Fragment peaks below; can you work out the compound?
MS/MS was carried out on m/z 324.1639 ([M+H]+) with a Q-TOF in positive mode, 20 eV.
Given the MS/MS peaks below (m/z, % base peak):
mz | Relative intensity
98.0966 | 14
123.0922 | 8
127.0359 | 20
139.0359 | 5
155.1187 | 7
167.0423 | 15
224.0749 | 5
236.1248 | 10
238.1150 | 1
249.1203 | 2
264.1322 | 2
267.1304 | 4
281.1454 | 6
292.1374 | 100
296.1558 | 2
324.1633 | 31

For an [M+H]+ ion, the uncharged species has mass 324.1639 - 1.0073 = 323.1566 Da.
Mass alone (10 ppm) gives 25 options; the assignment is C15H19F2N5O, error +2.7 ppm, RDBE 8.
Assigned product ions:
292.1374 C14H16F2N5+, loss of methanol (CH4O)
224.0749 C9H8F2N5+, loss of C6H12O
127.0359 C7H5F2+, loss of C8H15N5O
98.0966 C6H12N+, loss of C9H8F2N4O
Cleavage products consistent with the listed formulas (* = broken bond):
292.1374 *C1CCN(c2nnnn2Cc2cc(F)ccc2F)CC1C
127.0359 *Cc1cc(F)ccc1F
98.0966 *C1CCN(*)CC1C
The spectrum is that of 1-{1-[(2,5-difluorophenyl)methyl]-1H-1,2,3,4-tetrazol-5-yl}-4-methoxy-3-methylpiperidine, C15H19F2N5O, SMILES COC1CCN(c2nnnn2Cc2cc(F)ccc2F)CC1C.
